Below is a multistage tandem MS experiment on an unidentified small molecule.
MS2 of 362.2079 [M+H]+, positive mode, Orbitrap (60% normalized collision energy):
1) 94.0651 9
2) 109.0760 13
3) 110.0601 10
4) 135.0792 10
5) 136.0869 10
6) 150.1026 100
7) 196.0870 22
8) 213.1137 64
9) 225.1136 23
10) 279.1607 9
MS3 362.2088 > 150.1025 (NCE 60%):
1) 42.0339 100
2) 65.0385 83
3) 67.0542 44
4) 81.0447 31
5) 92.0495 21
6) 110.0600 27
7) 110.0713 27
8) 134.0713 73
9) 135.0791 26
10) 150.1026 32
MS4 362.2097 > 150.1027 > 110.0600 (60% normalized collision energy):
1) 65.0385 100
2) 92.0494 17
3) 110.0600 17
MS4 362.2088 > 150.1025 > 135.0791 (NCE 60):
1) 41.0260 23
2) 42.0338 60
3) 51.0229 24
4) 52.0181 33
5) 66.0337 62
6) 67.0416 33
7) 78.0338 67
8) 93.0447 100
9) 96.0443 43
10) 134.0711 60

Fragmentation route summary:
C20H24N7+ -(C12H12N4)-> C8H12N3+ -(CH3)-> C7H9N3+
Formula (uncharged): C20H23N7
Suggested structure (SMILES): Cc1nc(C2CCCN(c3nc(-c4cccnc4)nc4c3CCC4)C2)n[nH]1
